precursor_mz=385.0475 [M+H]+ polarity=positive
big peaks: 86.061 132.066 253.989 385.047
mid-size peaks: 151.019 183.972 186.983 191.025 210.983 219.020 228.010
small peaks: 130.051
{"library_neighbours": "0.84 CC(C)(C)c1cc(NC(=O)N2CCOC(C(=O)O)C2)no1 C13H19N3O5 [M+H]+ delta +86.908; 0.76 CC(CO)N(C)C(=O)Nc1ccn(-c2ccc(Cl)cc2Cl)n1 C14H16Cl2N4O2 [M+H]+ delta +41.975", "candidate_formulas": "C19H5FN6O3 (-1.3 ppm), C15H14Cl2N4O4 (+2.6 ppm), C12H15F6O3PS (+4.8 ppm), C19H10F2N2O3S (+5.7 ppm), C22H6F6 (+7.4 ppm); 218 CHNOPSFCl formulas within 10 ppm", "formula": "C15H14Cl2N4O4", "groups": "carboxylic acid, urea, benzene ring, morpholine, pyrazole, aryl chloride", "name": "4-{[1-(2,4-dichlorophenyl)-1H-pyrazol-3-yl]carbamoyl}morpholine-2-carboxylic acid", "smiles": "O=C(O)C1CN(C(=O)Nc2ccn(-c3ccc(Cl)cc3Cl)n2)CCO1", "instrument": "Bruker timsTOF Pro 2", "collision_energy": "stepped 20/40/60 eV", "ccs": "187.1"}
